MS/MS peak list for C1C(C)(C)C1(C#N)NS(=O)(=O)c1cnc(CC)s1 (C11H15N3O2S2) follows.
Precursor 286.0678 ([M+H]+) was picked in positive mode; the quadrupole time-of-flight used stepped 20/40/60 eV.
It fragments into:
99.0144 <32%>
112.0223 <6%>
113.0300 <22%>
114.0379 <57%>
175.9838 <8%>
177.9997 <56%>
259.0571 <8%>
286.0684 <100%>
